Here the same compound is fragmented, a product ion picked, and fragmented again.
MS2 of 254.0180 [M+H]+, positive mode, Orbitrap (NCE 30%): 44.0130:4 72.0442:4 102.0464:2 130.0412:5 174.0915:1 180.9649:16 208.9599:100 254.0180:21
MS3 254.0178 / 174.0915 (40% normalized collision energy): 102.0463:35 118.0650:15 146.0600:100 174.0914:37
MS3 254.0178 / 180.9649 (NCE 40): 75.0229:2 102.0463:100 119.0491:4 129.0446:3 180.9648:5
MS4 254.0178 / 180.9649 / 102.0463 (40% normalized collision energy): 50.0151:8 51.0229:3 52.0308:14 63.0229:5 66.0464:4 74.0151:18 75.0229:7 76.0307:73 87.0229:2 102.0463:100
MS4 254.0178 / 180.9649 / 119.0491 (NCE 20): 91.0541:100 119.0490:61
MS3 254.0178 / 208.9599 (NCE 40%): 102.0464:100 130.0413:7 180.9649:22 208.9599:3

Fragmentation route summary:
C11H13BrNO+, minus BrH gives C11H12NO+
C11H13BrNO+, minus C3H7NO gives C8H6Br+, minus Br gives C8H6+
C11H13BrNO+, minus C2H7N gives C9H6BrO+
1. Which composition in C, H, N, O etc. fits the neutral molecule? C11H12BrNO
2. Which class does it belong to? Cinnamic acid amides
3. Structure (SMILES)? C(=Cc1cccc(Br)c1)C(=O)NCC
4. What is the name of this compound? Cinromide
